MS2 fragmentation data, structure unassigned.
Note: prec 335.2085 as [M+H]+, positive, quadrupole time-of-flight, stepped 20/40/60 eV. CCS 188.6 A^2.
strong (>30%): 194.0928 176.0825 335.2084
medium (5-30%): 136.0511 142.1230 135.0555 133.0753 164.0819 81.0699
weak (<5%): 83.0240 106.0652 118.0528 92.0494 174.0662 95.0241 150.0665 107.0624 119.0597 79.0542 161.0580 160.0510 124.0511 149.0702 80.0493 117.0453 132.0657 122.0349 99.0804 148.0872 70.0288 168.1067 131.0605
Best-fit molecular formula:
C17H26N4O3
Give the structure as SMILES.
Cn1nc(C2CCCO2)cc1NC(=O)N1CCOC2(CCCC2)C1
Which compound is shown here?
N-[1-methyl-3-(oxolan-2-yl)-1H-pyrazol-5-yl]-6-oxa-9-azaspiro[4.5]decane-9-carboxamide
